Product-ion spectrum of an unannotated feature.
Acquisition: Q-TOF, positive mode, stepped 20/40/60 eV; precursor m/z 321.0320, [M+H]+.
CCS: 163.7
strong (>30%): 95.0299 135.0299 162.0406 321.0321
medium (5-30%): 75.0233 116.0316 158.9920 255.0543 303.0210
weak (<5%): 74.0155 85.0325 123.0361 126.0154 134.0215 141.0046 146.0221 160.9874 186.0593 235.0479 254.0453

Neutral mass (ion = [M+H]+): 321.0320 - 1.0073 = 320.0247 Da.
Formula: C12H8F4N2O2S, +1.4 ppm, RDBE 8 (one of 99 candidates at 10 ppm).
The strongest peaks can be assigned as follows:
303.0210 C12H7F4N2OS+, loss of water (H2O)
158.9920 C6H4FO2S+, loss of C6H5F3N2
75.0233 C6H3+, loss of C6H6F4N2O2S
74.0155 C6H2+, loss of C6H7F4N2O2S
Here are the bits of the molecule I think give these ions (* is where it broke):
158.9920 *S(=O)(=O)c1cccc(F)c1
75.0233 *c1cccc(*)c1
74.0155 *c1cccc(*)c1
What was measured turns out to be Fc1cccc(S(=O)(=O)Nc2cc(C(F)(F)F)ccn2)c1, i.e. C12H8F4N2O2S.
